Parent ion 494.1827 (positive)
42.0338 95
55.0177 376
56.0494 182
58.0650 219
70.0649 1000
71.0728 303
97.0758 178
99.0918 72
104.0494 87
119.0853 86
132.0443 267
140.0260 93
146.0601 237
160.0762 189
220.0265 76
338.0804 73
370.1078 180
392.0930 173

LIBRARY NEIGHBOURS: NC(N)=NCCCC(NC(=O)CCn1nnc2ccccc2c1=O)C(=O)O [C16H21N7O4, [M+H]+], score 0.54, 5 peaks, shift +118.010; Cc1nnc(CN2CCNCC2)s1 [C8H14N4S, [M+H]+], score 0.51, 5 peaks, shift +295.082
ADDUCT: [M]+
NEUTRAL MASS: 494.1833
FORMULA: C25H27ClN6O3
PRECURSOR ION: C25H27ClN6O3+
FRAGMENTS: 146.0601 C9H8NO+, 132.0443 C8H6NO+, 71.0728 C4H9N+, 70.0649 C4H8N+, 55.0177 C3H3O+
CLASS: Diazinanes / Piperazines
SMILES: C=CC(=O)Nc1cccc(Oc2nc(Nc3ccc(N4CCN(C)CC4)cc3OC)ncc2Cl)c1
INSTRUMENT: Orbitrap ID-X
COLLISION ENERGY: NCE 60%
